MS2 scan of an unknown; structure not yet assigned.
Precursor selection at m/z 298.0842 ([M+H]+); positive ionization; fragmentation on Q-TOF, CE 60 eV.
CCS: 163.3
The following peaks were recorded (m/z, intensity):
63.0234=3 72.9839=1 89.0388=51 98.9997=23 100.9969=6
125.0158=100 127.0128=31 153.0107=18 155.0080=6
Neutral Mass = 297.0768
Precursor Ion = C14H17ClNO4+
Fragments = 153.0107 C8H6ClO+, 125.0158 C7H6Cl+, 89.0388 C7H5+
Diagnostic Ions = 125.0158 = chlorobenzyl
Formula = C14H16ClNO4
Rdbe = 7
Groups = carboxylic acid; amide; methoxy; benzene ring; pyrrolidine; aryl chloride
Smiles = COC1(C(=O)O)CCN(C(=O)c2cccc(C)c2Cl)C1
